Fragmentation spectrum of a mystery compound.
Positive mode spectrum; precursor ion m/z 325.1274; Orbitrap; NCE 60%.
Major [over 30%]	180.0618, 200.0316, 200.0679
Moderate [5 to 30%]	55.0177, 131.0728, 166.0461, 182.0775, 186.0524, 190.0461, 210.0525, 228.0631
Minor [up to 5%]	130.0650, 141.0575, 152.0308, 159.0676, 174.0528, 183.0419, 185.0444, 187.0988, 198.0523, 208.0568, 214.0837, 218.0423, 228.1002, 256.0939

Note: [M+H]+ assumed; M = 325.1274 - 1.0073 = 324.1201 Da.
Of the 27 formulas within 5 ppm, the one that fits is C15H15F3N4O (+1.0 ppm, RDBE 9).
Observed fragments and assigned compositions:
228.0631 C11H9F3NO+, loss of C4H7N3
200.0679 C10H9F3N+, loss of C5H7N3O
200.0316 C9H5F3NO+, loss of C6H11N3
186.0524 C9H7F3N+, loss of C6H9N3O
180.0618 C10H8F2N+, loss of C5H8FN3O
The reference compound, O=C(CCn1ccnn1)N1CCCc2cc(C(F)(F)F)ccc21, has the formula C15H15F3N4O.
